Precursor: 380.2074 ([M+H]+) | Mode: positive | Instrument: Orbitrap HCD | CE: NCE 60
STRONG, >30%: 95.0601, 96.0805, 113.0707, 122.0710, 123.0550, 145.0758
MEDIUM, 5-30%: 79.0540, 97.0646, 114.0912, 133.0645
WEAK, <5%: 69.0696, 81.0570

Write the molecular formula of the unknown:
C21H25N5O2
Inferred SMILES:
Cc1cc(CC(=O)NC2CC(Cn3ccnc3-c3ccccc3)CC2O)n[nH]1
